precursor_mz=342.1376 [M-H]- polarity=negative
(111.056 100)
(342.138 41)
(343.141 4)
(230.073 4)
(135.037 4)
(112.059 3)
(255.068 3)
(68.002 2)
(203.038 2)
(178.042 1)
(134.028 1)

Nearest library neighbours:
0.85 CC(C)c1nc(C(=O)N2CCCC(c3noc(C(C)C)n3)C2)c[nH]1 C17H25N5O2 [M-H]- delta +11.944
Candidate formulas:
C19H22ClN3O (-0.8 ppm), C17H18FN5O2 (+1.2 ppm), C12H21N7O3S (+6.5 ppm), C11H23ClFN5O4 (+7.6 ppm); 48 CHNOPSFCl formulas within 10 ppm
Anyone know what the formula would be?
C17H18FN5O2
Deduce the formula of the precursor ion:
C17H17FN5O2-
For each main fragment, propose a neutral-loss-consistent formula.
230.073 C12H9FN3O-; 135.037 C7H4FN2-; 111.056 C5H7N2O-
Lost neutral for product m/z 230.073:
C5H8N2O
Structure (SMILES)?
CC(C)c1nc(C2CCCN2C(=O)c2cc(F)cc3[nH]cnc23)no1
Compound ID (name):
6-fluoro-4-{2-[5-(propan-2-yl)-1,2,4-oxadiazol-3-yl]pyrrolidine-1-carbonyl}-1H-1,3-benzodiazole
Which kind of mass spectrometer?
Bruker timsTOF Pro 2
Collision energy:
20/40/60 eV combined
Collision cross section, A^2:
180.7
